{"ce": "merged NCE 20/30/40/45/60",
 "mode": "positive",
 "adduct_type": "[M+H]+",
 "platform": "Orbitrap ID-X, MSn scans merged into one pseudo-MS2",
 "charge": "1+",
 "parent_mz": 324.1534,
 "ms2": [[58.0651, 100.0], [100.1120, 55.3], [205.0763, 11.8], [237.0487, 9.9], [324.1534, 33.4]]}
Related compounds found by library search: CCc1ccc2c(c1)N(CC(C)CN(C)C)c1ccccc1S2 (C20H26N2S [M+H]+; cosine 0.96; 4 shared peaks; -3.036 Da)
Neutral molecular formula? C19H21N3S
What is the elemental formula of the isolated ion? C19H22N3S+
Which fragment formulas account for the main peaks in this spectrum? 205.0763 C14H9N2+, 100.1120 C6H14N+, 58.0651 C3H8N+
Which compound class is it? Benzothiazines / Phenothiazines
Which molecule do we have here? Cyamemazine
Top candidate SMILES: CC(CN(C)C)CN1c2ccccc2Sc2ccc(C#N)cc21
